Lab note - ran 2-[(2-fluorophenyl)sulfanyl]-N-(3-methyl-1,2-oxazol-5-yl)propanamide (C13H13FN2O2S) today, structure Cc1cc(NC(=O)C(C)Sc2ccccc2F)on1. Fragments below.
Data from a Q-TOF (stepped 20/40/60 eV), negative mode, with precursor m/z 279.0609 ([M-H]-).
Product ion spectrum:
S above 30% of base peak:
127.002
M 5-30%:
177.025 279.062
W below 5%:
106.997 151.051 191.062 259.055
Ion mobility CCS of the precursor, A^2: 163.8
